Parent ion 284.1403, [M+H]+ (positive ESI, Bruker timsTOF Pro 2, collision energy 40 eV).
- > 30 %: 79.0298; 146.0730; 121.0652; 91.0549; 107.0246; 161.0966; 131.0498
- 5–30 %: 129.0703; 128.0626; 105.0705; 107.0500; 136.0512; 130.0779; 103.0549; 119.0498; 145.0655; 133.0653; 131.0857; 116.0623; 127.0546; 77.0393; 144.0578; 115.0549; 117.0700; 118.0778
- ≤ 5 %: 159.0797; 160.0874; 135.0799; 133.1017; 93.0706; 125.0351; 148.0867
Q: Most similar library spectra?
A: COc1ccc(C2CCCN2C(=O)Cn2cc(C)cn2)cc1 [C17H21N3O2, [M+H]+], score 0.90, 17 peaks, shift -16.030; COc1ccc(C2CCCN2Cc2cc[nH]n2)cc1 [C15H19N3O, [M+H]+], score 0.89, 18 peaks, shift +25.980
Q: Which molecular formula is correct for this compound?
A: C16H17N3O2
Q: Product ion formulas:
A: 146.0730 C8H8N3+, 121.0652 C8H9O+, 107.0246 C5H3N2O+, 91.0549 C7H7+, 79.0298 C4H3N2+
Q: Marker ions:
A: 91.0549 = benzyl/tropylium
Q: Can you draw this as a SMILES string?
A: O(C)c1ccc(C2CCN(C(=O)c3cnccn3)C2)cc1
